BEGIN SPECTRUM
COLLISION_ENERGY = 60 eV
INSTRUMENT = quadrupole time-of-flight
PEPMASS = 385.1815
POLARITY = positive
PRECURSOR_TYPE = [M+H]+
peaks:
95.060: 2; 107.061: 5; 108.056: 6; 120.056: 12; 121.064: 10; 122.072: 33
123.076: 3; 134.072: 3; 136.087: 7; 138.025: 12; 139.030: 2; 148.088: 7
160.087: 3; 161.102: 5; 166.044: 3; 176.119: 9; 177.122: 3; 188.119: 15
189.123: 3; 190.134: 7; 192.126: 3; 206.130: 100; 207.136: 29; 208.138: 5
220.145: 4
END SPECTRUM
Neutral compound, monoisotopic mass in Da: 384.1732
Deduce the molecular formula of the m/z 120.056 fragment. C6H6N3+
The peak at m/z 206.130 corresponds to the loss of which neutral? C8H9N3S
Based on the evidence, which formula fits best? C19H24N6OS
Equivalents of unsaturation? 11
Write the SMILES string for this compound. Cn1cc(-c2csc(CNc3ccc(N4CCC(CO)CC4)cn3)n2)cn1
Proposed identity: {1-[6-({[4-(1-methyl-1H-pyrazol-4-yl)-1,3-thiazol-2-yl]methyl}amino)pyridin-3-yl]piperidin-4-yl}methanol
